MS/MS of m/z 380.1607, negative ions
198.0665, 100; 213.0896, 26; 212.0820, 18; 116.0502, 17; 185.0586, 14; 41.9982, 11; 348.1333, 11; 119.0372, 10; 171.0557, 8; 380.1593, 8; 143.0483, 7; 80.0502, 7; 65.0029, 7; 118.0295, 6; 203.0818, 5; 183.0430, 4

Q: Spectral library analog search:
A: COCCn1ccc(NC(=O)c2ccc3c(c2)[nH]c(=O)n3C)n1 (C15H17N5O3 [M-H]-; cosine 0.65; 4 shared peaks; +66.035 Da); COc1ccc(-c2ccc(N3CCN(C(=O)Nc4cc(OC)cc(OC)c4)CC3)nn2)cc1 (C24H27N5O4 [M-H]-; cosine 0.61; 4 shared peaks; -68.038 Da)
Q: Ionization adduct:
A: [M-H]-
Q: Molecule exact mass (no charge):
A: 381.1689
Q: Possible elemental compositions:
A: C16H23F4N3O3 (+1.1 ppm), C14H25F6N3S (+1.7 ppm), C21H26ClF2NO (+2.3 ppm), C21H23N3O4 (-2.3 ppm), C15H29Cl2N5O2 (-4.9 ppm); 38 CHNOPSFCl formulas within 5 ppm
Q: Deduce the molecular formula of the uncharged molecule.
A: C21H23N3O4
Q: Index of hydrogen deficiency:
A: 12
Q: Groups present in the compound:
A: ester, amide, methoxy, benzene ring, pyridine
Q: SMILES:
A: COC(=O)C(Cc1ccccc1)NC(=O)c1cc(C(C)C)nc2onc(C)c12
Q: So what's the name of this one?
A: EiM08-20111
Q: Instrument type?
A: Orbitrap ID-X, MSn scans merged into one pseudo-MS2
Q: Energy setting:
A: NCE 20/30/40/60 merged
